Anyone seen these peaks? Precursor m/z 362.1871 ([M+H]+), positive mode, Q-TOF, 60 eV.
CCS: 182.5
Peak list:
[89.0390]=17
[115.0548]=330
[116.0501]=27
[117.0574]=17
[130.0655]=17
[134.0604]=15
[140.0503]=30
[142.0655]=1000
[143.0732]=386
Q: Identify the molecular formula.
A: C22H23N3O2
Q: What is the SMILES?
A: c1cccc2cc(CNc3ccc(C(=O)N4CCOCC4)cc3C)cnc12
